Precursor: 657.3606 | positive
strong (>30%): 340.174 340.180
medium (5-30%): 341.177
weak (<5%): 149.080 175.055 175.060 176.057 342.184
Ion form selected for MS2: [2M+Na]+. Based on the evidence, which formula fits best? C16H23N5O2. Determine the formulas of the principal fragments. 340.174 C16H23N5NaO2+; 175.060 C6H8N4NaO+. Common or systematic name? 3-[1-(4-methyl-4H-1,2,4-triazol-3-yl)ethyl]-1-[(3-propoxyphenyl)methyl]urea. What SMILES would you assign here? CCCOc1cccc(CNC(=O)NC(C)c2nncn2C)c1. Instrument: Bruker timsTOF Pro 2. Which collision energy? 40 eV. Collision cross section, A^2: 248.5.
